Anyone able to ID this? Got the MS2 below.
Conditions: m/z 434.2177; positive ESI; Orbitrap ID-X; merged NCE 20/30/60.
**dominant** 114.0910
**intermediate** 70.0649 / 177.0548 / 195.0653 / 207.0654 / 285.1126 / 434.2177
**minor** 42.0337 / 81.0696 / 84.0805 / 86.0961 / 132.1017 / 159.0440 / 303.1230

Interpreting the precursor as [M+H]+ gives M = 434.2177 - 1.0073, i.e. 433.2104 Da.
Exam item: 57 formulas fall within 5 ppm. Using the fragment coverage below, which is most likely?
C16H31N7O5S -0.7 ppm, 36%
C23H31NO7 +0.9 ppm, 39%
C16H34ClF2N5O2S +3.3 ppm, 36%
The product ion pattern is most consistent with C23H31NO7 (mass error +0.9 ppm, RDBE 9).
Interpreting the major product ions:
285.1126 C17H17O4+, loss of C6H15NO3
207.0654 C11H11O4+, loss of C12H21NO3
195.0653 C10H11O4+, loss of C13H21NO3
177.0548 C10H9O3+, loss of C13H23NO4
159.0440 C10H7O2+, loss of C13H25NO5
132.1017 C6H14NO2+, loss of C17H18O5
114.0910 C6H12NO+, loss of C17H20O6
84.0805 C5H10N+, loss of C18H22O7
70.0649 C4H8N+, loss of C19H24O7
Identify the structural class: Isobenzofuranones
Our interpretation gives mycophenolate mofetil (C23H31NO7): COc1c(C)c2c(c(O)c1CC=C(C)CCC(=O)OCCN1CCOCC1)C(=O)OC2
